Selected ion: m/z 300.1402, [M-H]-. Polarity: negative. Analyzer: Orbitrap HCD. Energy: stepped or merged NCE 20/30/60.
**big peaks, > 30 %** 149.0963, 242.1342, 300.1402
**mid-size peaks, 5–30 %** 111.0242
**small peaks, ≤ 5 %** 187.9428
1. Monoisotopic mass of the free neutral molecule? 301.1478
2. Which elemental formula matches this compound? C18H20FNO2
3. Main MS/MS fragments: 242.1342 C16H17FN-, 149.0963 C10H13O-
4. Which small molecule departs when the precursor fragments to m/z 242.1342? C2H2O2
5. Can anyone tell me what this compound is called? 4-tert-butylbenzyl 4-fluorophenylcarbamate
6. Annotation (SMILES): CC(C)(C)c1ccc(COC(=O)Nc2ccc(F)cc2)cc1
